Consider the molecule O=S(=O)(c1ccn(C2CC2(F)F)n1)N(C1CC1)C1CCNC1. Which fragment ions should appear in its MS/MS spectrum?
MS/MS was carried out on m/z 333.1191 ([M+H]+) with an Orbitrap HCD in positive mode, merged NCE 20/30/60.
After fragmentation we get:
peak_mz | RelativeIntensity | annotation
:--- | :--- | :---
56.0492 | 4 | C3H6N+
58.0649 | 4 | C3H8N+
68.0492 | 35 | C4H6N+
69.0570 | 55 | C4H7N+
70.0648 | 100 | C4H8N+
79.0288 | 7 | C4H3N2+
82.0648 | 15 | C5H8N+
96.0804 | 4 | C6H10N+
97.0757 | 8 | C5H9N2+
97.0882 | 5 | C6H11N+
108.0804 | 4 | C7H10N+
111.0913 | 9 | C6H11N2+
112.0754 | 4 | 
125.1070 | 31 | C7H13N2+
126.1148 | 12 | C7H14N2+
141.1020 | 4 | 
224.0299 | 6 | C6H8F2N3O2S+
225.0138 | 7 | 
266.0770 | 10 | 
333.1192 | 93 | C13H19F2N4O2S+
